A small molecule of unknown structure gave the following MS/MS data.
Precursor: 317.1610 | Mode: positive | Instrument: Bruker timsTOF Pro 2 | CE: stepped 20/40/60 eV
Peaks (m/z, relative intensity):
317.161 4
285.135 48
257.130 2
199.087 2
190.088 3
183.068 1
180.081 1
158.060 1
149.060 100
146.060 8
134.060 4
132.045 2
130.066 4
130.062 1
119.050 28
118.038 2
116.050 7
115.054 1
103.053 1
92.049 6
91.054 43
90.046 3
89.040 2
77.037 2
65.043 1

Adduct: [M+H]+
Neutral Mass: 316.1535
Precursor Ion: C16H21N4O3+
Fragments: 285.135 C15H17N4O2+; 149.060 C9H9O2+; 146.060 C9H8NO+; 130.066 C9H8N+; 119.050 C8H7O+; 116.050 C8H6N+; 92.049 C6H6N+; 91.054 C7H7+
Neutral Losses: CH4O (methanol) to 285.135
Diagnostic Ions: 91.054 = benzyl/tropylium
Formula: C16H20N4O3
Rdbe: 9
Groups: amide; methoxy; benzene ring; pyrrolidine
Smiles: COCc1ccccc1C(=O)N1CC(OC)C(c2c[nH]nn2)C1
